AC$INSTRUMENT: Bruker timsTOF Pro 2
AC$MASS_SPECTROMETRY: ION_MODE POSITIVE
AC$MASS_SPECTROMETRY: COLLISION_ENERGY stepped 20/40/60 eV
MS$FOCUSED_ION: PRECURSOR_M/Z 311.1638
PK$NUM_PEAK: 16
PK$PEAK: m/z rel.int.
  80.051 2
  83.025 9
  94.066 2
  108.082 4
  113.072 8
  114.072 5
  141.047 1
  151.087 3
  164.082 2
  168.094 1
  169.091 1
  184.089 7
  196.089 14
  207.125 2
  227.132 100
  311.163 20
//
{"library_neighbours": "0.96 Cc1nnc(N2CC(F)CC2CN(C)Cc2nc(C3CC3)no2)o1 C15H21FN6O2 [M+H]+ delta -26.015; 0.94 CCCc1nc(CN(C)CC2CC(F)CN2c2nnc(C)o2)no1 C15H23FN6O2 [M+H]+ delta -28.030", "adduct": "[M+H]+", "formula": "C13H19FN6O2", "fragments": "227.132 C10H16FN4O+; 196.089 C9H11FN3O+; 184.089 C8H11FN3O+", "rdbe": "7", "smiles": "Cc1noc(CN(C)CC2CC(F)CN2c2nnc(C)o2)n1"}
